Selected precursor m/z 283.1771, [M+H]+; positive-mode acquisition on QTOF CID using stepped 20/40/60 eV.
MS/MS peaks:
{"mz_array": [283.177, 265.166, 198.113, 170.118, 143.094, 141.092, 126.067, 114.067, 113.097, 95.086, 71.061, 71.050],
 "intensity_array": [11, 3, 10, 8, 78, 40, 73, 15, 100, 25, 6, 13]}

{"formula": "C13H22N4O3", "smiles": "CCC1OCCCC1C(=O)NCc1nc(N(C)C)no1", "name": "N-{[3-(dimethylamino)-1,2,4-oxadiazol-5-yl]methyl}-2-ethyloxane-3-carboxamide"}
